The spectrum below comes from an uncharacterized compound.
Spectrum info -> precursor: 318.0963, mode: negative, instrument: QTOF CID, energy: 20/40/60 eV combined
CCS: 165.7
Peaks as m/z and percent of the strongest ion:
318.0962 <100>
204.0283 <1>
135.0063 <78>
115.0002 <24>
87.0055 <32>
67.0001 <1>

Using [M-H]-, the arithmetic 318.0963 + 1.0073 gives 319.1036 Da for M.
The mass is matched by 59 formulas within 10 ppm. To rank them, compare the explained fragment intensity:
C7H16F3N7O2S -0.8 ppm, 100%
C14H16F3NO4 +1.4 ppm, 100%
C10H15F2N7OS +2.8 ppm, 100%
C17H15F2NO3 +4.9 ppm, 100%
C12H21N3O3S2 +3.6 ppm, 99%
Both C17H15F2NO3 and C14H16F3NO4 rationalize the MS/MS pattern to the same extent, and the correct formula is C14H16F3NO4 (+1.4 ppm, RDBE 6).
Fragment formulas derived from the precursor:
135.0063 C5H2F3O-, loss of C9H13NO3
115.0002 C5HF2O-, loss of C9H14FNO3
87.0055 C4HF2-, loss of C10H14FNO4
Everything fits C1C(O)C2(CCOCC2)C1NC(=O)c1ccoc1C(F)(F)F, a C14H16F3NO4 molecule.
